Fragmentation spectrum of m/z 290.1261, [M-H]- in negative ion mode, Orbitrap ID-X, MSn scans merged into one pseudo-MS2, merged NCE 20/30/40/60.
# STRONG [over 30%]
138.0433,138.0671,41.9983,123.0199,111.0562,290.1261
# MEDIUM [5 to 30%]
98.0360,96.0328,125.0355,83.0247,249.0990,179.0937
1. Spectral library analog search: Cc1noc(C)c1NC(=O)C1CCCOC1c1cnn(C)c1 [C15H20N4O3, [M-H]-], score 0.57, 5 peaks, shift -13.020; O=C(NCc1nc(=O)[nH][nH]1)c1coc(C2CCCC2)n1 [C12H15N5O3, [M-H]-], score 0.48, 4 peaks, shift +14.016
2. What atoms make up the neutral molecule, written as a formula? C13H17N5O3
3. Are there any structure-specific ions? 41.9983 = cyanate
4. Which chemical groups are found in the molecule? amide
5. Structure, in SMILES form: Cc1noc(C)c1NC(=O)Cn1nc2n(c1=O)CCCC2
